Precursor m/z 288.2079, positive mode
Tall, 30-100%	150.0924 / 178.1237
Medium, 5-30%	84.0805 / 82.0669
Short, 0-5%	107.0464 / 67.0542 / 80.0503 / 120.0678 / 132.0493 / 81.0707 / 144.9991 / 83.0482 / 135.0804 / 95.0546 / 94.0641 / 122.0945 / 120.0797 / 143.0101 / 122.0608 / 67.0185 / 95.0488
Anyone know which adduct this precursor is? [M+H-CH3OH]+. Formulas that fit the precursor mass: C18H29N3O2 (+2.7 ppm), C11H26FN9O (+7.5 ppm), C13H27F2N7 (-8.7 ppm); 10 CHNOPSFCl formulas within 10 ppm. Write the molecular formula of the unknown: C18H29N3O2. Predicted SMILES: COC1(CC(=O)N2CCCC2Cn2ccnc2C(C)C)CCC1. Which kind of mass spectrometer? Bruker timsTOF Pro 2. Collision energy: 40 eV. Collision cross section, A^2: 169.6.
